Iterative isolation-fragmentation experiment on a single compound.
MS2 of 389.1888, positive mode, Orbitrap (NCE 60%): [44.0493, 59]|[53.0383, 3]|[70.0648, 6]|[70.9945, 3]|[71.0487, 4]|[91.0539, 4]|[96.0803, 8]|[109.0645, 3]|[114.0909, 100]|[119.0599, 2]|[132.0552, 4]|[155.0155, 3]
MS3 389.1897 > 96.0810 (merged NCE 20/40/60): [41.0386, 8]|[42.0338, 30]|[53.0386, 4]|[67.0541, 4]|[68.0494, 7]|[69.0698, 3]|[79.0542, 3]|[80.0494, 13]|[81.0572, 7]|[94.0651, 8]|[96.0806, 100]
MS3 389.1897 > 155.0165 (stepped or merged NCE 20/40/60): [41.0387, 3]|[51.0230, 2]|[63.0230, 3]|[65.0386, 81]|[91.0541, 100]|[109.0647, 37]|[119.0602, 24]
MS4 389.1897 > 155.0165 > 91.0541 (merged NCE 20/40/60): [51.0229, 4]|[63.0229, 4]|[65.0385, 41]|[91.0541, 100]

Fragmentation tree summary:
C21H29N2O3S+ -(C15H19NO3S)-> C6H10N+
C21H29N2O3S+ -(C14H22N2O)-> C7H7O2S+ -(O2S)-> C7H7+
Adduct	[M+H]+
Formula	C21H28N2O3S
Smiles	Cc1ccc(S(=O)(=O)NC(CCN2CCC(O)CC2)c2ccccc2)cc1
